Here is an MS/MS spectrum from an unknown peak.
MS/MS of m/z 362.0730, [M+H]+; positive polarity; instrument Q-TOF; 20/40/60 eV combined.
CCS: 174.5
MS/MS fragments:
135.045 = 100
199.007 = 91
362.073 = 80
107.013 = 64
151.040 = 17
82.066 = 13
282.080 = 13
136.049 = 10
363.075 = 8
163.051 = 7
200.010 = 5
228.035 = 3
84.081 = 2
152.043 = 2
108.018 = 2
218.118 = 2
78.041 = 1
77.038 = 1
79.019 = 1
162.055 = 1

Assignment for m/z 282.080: C13H16NO4S+
Loss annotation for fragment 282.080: CH4O2S
Elemental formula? C14H19NO6S2
Proposed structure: c12cc(S(=O)(=O)N3CCC(S(C)(=O)=O)CC3)ccc1OCCO2
